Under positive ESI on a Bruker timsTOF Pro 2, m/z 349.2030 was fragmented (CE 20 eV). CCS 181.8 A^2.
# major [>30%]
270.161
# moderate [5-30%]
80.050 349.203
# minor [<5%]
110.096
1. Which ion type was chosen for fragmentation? [M+H]+
2. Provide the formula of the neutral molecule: C21H24N4O
3. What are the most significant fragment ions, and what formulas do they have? 270.161 C16H20N3O+, 80.050 C5H6N+
4. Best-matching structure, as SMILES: c1ccc(Cc2noc(C34CCCC3CN(Cc3cc[nH]c3)C4)n2)cc1
